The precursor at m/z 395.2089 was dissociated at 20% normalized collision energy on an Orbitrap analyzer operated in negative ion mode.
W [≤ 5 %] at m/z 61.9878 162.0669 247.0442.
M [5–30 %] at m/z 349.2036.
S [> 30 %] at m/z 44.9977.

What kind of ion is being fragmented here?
[M+HCOO]-
Formula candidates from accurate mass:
C21H26N4O (+0.1 ppm), C17H31FO6 (+0.7 ppm), C18H35FOS2 (-1.8 ppm), C18H32F2O2S (+4.5 ppm); 14 CHNOPSFCl formulas within 5 ppm
What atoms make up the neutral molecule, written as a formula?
C21H26N4O
Parent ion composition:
C22H27N4O3-
Annotated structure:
CC(C)(C)C(N)C(=O)NCc1cccc(Cn2cnc3ccccc32)c1
